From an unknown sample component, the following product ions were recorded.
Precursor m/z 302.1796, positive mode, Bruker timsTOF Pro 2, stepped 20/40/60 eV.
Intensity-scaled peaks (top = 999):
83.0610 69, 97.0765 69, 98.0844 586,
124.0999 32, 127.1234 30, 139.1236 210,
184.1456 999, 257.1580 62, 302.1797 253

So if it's [M+H]+, the molecule itself is 302.1796 - 1.0073 = 301.1723 Da.
Mass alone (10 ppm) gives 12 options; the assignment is C13H21F2N5O, error +3.0 ppm, RDBE 5.
Assign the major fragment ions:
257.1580 C12H19F2N4+, loss of formamide (or NH3 + CO) (CH3NO)
184.1456 C9H18N3O+, loss of C4H4F2N2
139.1236 C8H15N2+, loss of C5H7F2N3O
98.0844 C5H10N2+, loss of C8H12F2N3O
97.0765 C5H9N2+, loss of C8H13F2N3O
83.0610 C4H7N2+, loss of C9H15F2N3O
Which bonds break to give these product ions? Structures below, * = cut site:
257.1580 *C(CC)N1CCN(Cc2nccn2C(F)F)CC1
184.1456 *CN1CCN(C(CC)C(N)=O)CC1
139.1236 *CN1CCN(C(*)CC)CC1
98.0844 *CN1CCN(*)CC1
Our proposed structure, CCC(C(N)=O)N1CCN(Cc2nccn2C(F)F)CC1, matches the formula C13H21F2N5O.
